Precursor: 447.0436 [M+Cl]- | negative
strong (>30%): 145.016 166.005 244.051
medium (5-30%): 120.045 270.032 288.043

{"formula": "C22H18Cl2N2O2", "smiles": "O=C(NCc1ccc(Cl)cc1)c1ccccc1C(=O)NCc1ccc(Cl)cc1", "instrument": "Orbitrap ID-X", "collision_energy": "NCE 60%"}
